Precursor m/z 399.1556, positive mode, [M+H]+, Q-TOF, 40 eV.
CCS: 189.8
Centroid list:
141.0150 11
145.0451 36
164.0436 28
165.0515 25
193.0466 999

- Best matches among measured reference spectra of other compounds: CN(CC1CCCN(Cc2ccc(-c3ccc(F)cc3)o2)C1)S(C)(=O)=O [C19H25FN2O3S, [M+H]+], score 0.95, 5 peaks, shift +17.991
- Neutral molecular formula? C19H24F2N2O3S
- Write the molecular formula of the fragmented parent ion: C19H25F2N2O3S+
- Major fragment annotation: 193.0466 C11H7F2O+, 145.0451 C10H6F+
- The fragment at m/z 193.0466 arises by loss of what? C8H18N2O2S
- 2D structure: CN(CC1CCCN(Cc2ccc(-c3cccc(F)c3F)o2)C1)S(C)(=O)=O
- Which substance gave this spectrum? N-[(1-{[5-(2,3-difluorophenyl)furan-2-yl]methyl}piperidin-3-yl)methyl]-N-methylmethanesulfonamide
